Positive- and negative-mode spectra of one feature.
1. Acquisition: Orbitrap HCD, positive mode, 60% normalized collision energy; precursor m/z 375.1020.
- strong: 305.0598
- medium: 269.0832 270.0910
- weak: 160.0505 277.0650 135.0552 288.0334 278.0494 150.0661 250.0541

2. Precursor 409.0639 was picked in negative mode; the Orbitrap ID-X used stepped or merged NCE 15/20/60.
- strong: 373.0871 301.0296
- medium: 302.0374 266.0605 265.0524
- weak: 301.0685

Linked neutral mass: 374.0947 from 375.1020 as [M+H]+; 374.0945 from 409.0639 as [M+Cl]-
1. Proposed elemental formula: C18H16ClFN4O2
2. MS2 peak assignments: from the [M+Cl]- precursor, 373.0871 C18H15ClFN4O2-, 301.0296 C14H7ClFN4O-
3. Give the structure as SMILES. Nc1cc2c(Nc3ccc(F)c(Cl)c3)ncnc2cc1OC1CCOC1
